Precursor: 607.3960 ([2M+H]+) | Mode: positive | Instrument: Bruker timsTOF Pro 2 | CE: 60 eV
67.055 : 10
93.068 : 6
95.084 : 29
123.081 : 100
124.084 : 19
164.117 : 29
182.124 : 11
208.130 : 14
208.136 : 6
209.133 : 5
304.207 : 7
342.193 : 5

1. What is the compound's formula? C17H25N3O2
2. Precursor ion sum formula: C34H51N6O4+
3. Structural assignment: Cc1c(C2OCCC2NC(=O)C2=CCCCCC2)cnn1C
